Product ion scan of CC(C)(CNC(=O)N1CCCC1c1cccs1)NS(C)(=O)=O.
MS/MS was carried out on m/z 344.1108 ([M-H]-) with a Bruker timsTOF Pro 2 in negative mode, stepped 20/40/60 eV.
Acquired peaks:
+++ 30-100% | 78.974 [HNO2S-],93.997 [CH4NO2S-],152.054 [C8H10NS-],191.049 [C6H11N2O3S-],344.111 [C14H22N3O3S2-]
++ 5-30% | 82.996 [C4H3S-]
+ 0-5% | 63.962 [O2S-]
